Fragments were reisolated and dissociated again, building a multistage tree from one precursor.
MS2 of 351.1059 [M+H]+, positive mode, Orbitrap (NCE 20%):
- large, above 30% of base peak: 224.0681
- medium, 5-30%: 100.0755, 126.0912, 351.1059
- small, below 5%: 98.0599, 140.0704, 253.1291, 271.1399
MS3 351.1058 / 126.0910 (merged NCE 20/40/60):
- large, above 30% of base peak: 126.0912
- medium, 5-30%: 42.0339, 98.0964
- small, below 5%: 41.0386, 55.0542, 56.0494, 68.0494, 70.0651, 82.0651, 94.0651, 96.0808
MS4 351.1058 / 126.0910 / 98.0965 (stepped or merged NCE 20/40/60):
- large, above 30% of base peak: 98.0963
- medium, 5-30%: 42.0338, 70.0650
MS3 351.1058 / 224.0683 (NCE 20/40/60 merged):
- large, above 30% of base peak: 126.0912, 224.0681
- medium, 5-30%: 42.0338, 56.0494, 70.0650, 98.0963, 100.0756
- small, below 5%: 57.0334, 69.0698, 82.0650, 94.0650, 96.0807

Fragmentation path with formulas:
C11H20N4O7P+, minus C4H8N3O6P gives C7H12NO+, minus CO gives C6H12N+
C11H20N4O7P+, minus C4H5N3O2 gives C7H15NO5P+
Molecular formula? C11H19N4O7P
What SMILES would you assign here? OP(=O)(O)OC(CN1CCOCC1)Cn1c([N+](=O)[O-])cnc1C
Name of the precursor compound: Dextrorotation nimorazole phosphate ester
